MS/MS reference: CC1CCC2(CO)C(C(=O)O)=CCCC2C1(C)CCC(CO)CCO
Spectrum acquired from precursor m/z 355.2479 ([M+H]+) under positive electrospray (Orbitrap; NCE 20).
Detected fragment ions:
>30%:
301.217 [C20H29O2+],273.222 [C19H29O+],283.206 [C20H27O+],255.211 [C19H27+]
5-30%:
145.101 [C11H13+],109.101 [C8H13+],81.070 [C6H9+],95.085 [C7H11+],337.238 [C20H33O4+],319.228 [C20H31O3+],159.117 [C12H15+],265.196,125.060 [C7H9O2+],149.132 [C11H17+],199.148 [C15H19+],257.191 [C18H25O+],147.117 [C11H15+],229.195 [C17H25+],291.233 [C19H31O2+],135.117 [C10H15+]
